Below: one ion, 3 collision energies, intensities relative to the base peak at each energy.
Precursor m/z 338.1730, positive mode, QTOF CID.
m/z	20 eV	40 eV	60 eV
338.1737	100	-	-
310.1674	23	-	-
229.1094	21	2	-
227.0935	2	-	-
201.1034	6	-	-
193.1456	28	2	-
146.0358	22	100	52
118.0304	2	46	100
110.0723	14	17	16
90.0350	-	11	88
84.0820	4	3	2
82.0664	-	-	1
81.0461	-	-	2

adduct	[M+H]+
formula	C17H19N7O
smiles	CN(c1cccnn1)C1CCN(C(=O)c2ccc3[nH]nnc3c2)CC1
